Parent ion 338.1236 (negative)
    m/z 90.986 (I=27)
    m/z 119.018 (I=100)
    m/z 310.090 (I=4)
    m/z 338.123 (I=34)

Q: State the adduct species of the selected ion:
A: [M-H]-
Q: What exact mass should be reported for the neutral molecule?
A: 339.1304
Q: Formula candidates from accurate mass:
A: C7H18ClF4N9 (-0.3 ppm), C17H22FNO3S (+1.3 ppm), C14H23F2NO4S (-2.1 ppm), C10H23ClN7O2P (-9.0 ppm); 50 CHNOPSFCl formulas within 10 ppm
Q: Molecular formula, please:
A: C17H22FNO3S
Q: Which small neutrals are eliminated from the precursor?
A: C2H4 (ethylene) to 310.090
Q: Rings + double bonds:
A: 7
Q: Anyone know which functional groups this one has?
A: amide, sulfone, benzene ring, aryl fluoride
Q: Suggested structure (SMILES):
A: Fc1ccc(C2(CNC(=O)C3CCCS3(=O)=O)CCCC2)cc1
Q: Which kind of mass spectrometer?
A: Bruker timsTOF Pro 2
Q: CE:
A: 20 eV
Q: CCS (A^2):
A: 178.5
